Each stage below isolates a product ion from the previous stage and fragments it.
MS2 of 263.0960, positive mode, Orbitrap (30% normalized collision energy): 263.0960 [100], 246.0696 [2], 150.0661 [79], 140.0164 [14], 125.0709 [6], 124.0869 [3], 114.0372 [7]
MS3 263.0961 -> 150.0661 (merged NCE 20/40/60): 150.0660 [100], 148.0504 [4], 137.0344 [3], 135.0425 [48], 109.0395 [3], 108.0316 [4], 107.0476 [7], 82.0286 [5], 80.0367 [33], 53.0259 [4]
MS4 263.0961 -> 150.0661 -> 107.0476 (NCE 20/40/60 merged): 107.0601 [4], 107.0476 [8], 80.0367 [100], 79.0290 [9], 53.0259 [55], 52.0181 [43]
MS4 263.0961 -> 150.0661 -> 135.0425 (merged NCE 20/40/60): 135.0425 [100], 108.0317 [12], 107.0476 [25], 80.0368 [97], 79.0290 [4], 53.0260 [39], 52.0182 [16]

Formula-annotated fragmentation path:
C12H15N4OS+ -(C5H7NS)-> C7H8N3O+ -(C2H3O)-> C5H5N3+
C12H15N4OS+ -(C5H7NS)-> C7H8N3O+ -(CH3)-> C6H5N3O+
Q: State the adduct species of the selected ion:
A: [M+H]+
Q: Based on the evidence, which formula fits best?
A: C12H14N4OS
Q: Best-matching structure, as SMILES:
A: CNc1ccc(NC(=O)c2sc(C)nc2C)cn1
